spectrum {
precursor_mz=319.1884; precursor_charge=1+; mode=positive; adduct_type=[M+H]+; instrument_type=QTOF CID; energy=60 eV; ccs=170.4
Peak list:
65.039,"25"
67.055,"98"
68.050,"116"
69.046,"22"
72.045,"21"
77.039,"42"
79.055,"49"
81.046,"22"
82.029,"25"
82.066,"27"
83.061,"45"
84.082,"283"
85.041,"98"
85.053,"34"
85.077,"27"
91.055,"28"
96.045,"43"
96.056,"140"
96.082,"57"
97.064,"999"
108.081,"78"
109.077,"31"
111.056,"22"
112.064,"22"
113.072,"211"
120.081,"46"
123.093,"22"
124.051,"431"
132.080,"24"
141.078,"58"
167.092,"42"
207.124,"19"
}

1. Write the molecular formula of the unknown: C15H22N6O2
2. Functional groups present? amide; pyrazole
3. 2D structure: CCn1cc(OC2CCCC2NC(=O)Cc2cnnn2C)cn1
